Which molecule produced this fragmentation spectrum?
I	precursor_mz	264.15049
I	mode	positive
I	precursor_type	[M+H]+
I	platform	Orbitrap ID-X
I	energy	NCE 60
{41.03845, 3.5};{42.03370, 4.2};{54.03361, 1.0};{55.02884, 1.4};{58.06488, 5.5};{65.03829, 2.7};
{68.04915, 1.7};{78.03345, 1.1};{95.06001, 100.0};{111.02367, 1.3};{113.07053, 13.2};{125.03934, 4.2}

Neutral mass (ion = [M+H]+): 264.15049 - 1.0073 = 263.1432 Da.
Note: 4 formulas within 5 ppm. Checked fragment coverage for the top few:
C14H18FN3O -0.7 ppm, 100%
C16H22ClN -3.3 ppm, 14%
C17H17N3 +3.7 ppm, 87%
The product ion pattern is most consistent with C14H18FN3O (mass error -0.7 ppm, RDBE 7).
Proposed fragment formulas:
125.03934 C7H6FO+, loss of C7H13N3
95.06001 C5H7N2+, loss of C9H12FNO
58.06488 C3H8N+, loss of C11H11FN2O
42.03370 C2H4N+, loss of C12H15FN2O
41.03845 C3H5+, loss of C11H14FN3O
Answer: C14H18FN3O, Cc1cc(CNC(C)COc2ccc(F)cc2)n[nH]1
